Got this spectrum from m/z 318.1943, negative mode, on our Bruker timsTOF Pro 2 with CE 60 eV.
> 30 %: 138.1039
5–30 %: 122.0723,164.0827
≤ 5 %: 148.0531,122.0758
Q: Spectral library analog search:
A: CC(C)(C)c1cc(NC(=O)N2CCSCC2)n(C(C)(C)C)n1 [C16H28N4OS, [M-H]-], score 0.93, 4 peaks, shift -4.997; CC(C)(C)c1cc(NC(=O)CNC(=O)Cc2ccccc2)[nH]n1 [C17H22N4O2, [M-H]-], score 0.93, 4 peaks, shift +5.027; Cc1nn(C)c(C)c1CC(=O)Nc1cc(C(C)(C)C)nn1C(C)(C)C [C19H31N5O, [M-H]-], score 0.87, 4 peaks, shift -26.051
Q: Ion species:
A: [M-H]-
Q: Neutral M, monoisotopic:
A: 319.2008
Q: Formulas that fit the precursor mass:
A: C16H25N5O2 (+2.4 ppm), C16H33NOS2 (+3.8 ppm), C11H25F4N5O (+6.4 ppm), C13H29N5O2S (-8.2 ppm), C13H26F5N3 (-9.8 ppm); 11 CHNOPSFCl formulas within 10 ppm
Q: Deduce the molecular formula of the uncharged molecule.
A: C16H25N5O2
Q: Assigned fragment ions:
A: 164.0827 C8H10N3O-, 138.1039 C7H12N3-, 122.0723 C6H8N3-
Q: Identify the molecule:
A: N-(3-tert-butyl-1H-pyrazol-5-yl)-4-(3-propyl-1,2,4-oxadiazol-5-yl)butanamide
Q: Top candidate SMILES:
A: CCCc1noc(CCCC(=O)Nc2cc(C(C)(C)C)n[nH]2)n1
